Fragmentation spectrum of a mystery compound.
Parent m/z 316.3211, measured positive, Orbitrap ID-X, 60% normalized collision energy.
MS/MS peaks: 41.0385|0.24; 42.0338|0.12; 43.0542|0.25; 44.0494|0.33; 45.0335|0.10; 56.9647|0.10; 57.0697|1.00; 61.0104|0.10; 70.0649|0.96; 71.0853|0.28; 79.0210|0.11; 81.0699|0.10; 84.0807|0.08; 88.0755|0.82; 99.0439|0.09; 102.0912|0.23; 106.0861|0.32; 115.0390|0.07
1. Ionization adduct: [M+NH4]+
2. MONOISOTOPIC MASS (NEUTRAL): 298.2872
3. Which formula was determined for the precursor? C19H42NO2+
4. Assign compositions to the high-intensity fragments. 81.0699 C6H9+; 71.0853 C5H11+; 57.0697 C4H9+; 45.0335 C2H5O+; 43.0542 C3H7+; 41.0385 C3H5+
5. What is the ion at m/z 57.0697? C4H9+
6. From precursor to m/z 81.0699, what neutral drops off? C13H33NO2
7. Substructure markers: 57.0697 = butyl cation
8. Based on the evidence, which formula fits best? C19H38O2
9. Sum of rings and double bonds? 1
10. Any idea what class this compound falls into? Lipids and lipid-like molecules > Fatty Acyls > Fatty acid esters
11. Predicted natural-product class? Fatty acids > Fatty esters > Wax monoesters
12. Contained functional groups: ester, methoxy, long alkyl chain
13. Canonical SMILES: CCCCCCCCCCCCCCCCCC(=O)OC
14. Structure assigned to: Methyl stearate
15. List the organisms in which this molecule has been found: Vaccinium vitis-idaea, Pueraria montana, Cinnamomum philippinense, Cinnamomum kotoense
